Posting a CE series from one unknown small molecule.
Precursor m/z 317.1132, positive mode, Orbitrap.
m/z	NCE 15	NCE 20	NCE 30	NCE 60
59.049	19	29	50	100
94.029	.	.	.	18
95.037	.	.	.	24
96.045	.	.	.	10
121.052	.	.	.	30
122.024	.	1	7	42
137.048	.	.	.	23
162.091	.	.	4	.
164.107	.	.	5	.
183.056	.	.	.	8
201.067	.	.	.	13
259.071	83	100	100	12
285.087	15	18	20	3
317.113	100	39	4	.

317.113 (C16H17N2O5+) is most intense at low collision energy but is overtaken by 59.049 (C3H7O+) at high collision energy.
adduct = [M+H]+
fragments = 285.087 C15H13N2O4+; 259.071 C13H11N2O4+; 201.067 C11H9N2O2+; 137.048 C7H7NO2+; 122.024 C6H4NO2+; 121.052 C7H7NO+; 95.037 C5H5NO+; 94.029 C5H4NO+
formula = C16H16N2O5
smiles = C(=O)(Nc1ccc2c(c1)OCO2)c1ccnc(OCCOC)c1
